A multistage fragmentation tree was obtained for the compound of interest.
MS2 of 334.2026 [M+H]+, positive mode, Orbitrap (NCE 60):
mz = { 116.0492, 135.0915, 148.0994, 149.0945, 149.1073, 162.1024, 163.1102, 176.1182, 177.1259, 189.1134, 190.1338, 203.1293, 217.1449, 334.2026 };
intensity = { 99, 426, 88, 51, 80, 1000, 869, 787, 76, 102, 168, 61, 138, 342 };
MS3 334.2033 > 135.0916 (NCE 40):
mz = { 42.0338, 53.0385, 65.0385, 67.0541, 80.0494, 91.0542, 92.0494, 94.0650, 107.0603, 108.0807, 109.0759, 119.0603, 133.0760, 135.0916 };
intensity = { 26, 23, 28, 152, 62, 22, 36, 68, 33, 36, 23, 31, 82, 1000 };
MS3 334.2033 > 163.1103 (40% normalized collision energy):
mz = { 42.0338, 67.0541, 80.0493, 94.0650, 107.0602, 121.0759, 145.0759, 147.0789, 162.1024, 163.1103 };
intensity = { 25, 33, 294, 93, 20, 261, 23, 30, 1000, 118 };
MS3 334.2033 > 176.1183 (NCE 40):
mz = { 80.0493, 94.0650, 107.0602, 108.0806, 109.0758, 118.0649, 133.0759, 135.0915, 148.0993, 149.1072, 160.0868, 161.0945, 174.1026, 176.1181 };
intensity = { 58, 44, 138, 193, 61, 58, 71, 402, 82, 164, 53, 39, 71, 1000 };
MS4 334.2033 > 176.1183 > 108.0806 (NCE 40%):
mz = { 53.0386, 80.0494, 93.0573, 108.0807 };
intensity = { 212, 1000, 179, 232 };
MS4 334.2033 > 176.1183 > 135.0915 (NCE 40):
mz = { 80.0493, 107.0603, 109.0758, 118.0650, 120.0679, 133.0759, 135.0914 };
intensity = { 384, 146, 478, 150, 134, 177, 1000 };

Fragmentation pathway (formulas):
C20H24N5+ -(C12H13N3)-> C8H11N2+
C20H24N5+ -(C11H11N2)-> C9H13N3+
C20H24N5+ -(C10H10N2)-> C10H14N3+ -(C2H3N)-> C8H11N2+
formula	C20H23N5
smiles	Cc1nc2c(c(N3CCN(Cc4ccc(C#N)cc4)CC3)n1)CCC2
